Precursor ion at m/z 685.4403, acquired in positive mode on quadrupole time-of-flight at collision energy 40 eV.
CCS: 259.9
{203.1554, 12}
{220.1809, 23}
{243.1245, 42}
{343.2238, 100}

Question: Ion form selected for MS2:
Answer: [2M+H]+
Question: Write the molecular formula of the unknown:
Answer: C18H26N6O
Question: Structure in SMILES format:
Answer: CN1CCN(Cc2ccc(CNC(=O)Nc3ccn(C)n3)cc2)CC1
